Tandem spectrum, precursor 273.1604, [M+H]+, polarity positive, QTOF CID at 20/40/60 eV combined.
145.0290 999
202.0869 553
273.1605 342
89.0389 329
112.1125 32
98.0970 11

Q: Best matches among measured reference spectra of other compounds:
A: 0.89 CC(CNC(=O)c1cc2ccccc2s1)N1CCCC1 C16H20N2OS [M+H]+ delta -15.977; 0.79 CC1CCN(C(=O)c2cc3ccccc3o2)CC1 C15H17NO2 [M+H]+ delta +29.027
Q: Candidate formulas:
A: C7H22FN6O2P (+2.0 ppm), C16H20N2O2 (+2.4 ppm), C14H25O3P (-3.7 ppm); 13 CHNOPSFCl formulas within 10 ppm
Q: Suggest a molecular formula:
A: C16H20N2O2
Q: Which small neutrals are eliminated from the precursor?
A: C4H9N (pyrrolidine) to 202.0869
Q: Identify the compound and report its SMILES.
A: O=C(NCC(C)N1CCCC1)c1cc2ccccc2o1
